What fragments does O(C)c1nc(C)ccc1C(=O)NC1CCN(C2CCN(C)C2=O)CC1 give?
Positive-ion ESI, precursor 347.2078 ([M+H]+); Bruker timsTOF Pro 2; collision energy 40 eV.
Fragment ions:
**dominant** 127.087	150.055
**intermediate** 92.050	99.092	110.097	181.134
**minor** 94.065	120.045	233.128	276.172
Collision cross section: 187.4
